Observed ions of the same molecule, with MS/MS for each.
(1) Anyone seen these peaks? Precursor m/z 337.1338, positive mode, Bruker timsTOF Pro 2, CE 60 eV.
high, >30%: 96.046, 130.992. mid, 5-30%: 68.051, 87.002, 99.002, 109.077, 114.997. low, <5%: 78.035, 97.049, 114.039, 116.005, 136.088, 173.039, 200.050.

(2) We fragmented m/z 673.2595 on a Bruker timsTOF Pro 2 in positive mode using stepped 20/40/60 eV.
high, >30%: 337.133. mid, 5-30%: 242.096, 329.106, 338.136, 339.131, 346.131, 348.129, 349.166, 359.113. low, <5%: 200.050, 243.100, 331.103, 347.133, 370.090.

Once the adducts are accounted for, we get 336.1265 from 337.1338 as [M+H]+, 336.1261 from 673.2595 as [2M+H]+.
Proposed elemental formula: C15H20N4O3S
Key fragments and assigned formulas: from the [M+H]+ precursor, 130.992 C3H3N2O2S+, 114.997 C3H3N2OS+, 109.077 C6H9N2+, 96.046 C5H6NO+, 87.002 C2H3N2S+
SMILES: CC(C)n1cnc(S(=O)(=O)N2CCC(Oc3cccnc3)C2)c1
